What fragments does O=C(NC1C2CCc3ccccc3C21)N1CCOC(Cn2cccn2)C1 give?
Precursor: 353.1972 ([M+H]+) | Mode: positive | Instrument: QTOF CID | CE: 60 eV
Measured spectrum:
194.093:999[C9H12N3O2+] 128.062:907[C10H8+] 107.061:789[C6H7N2+] 81.045:457[C4H5N2+] 70.029:447[C3H4NO+] 125.071:354[C6H9N2O+] 143.086:197[C11H11+] 127.054:162[C10H7+] 80.049:143[C5H6N+] 115.054:111[C9H7+] 69.045:104[C3H5N2+] 141.070:73[C11H9+]
